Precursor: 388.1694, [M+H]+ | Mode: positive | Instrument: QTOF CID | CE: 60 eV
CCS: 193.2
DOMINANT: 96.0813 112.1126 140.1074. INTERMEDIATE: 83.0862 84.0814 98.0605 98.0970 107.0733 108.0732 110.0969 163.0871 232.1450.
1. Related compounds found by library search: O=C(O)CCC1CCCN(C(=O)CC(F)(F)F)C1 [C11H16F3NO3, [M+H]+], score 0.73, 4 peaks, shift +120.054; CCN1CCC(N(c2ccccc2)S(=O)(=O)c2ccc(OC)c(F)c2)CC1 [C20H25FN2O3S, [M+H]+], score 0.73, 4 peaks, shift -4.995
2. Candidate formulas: C20H25N3O3S (+1.2 ppm), C12H21F4N7O3 (-5.4 ppm), C19H28Cl2FN3 (-6.0 ppm); 95 CHNOPSFCl formulas within 10 ppm
3. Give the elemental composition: C20H25N3O3S
4. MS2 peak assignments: 140.1074 C8H14NO+, 112.1126 C7H14N+, 107.0733 C7H9N+, 98.0970 C6H12N+, 98.0605 C5H8NO+, 96.0813 C6H10N+, 84.0814 C5H10N+, 83.0862 C6H11+
5. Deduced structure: CC1CC(C(=O)Nc2cccc(NS(=O)(=O)c3ccccc3)c2)CCN1C
